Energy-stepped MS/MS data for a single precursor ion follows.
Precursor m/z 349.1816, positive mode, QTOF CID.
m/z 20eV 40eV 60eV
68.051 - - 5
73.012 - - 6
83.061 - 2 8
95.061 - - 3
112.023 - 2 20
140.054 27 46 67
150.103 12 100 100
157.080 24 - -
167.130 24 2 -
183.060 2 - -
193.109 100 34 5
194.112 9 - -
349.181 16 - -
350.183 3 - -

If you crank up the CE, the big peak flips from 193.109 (C9H13N4O+) to 150.103 (C8H12N3+).
Q: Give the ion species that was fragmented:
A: [M+H]+
Q: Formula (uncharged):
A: C16H24N6OS
Q: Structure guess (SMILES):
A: CCc1nc2n(n1)CCCC2NC(=O)NC(CC)c1ncc(C)s1
